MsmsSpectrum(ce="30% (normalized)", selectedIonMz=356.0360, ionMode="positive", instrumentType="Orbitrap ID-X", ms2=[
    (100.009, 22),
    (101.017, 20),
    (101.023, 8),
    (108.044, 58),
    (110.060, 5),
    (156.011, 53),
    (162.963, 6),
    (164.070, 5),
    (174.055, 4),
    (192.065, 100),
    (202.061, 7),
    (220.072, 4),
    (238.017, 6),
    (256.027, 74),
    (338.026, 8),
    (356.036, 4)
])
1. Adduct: [M+H]+
2. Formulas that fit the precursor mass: C14H6FN7O2S (-0.1 ppm), C16H9F4NO2S (-0.8 ppm), C19H8F3NOS (+2.4 ppm), C13H13N3O5S2 (-2.6 ppm), C11H12F3N3O3S2 (+4.2 ppm); 64 CHNOPSFCl formulas within 5 ppm
3. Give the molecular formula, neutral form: C13H13N3O5S2
4. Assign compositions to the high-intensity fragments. 256.027 C10H10NO5S+; 192.065 C10H10NO3+; 156.011 C6H6NO2S+; 101.017 C3H5N2S+; 100.009 C3H4N2S+
5. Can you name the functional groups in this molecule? carboxylic acid, amide, sulfonamide, benzene ring, thiazole
6. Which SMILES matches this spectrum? O=C(O)CCC(=O)Nc1ccc(S(=O)(=O)Nc2nccs2)cc1
7. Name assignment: succinylsulfathiazole
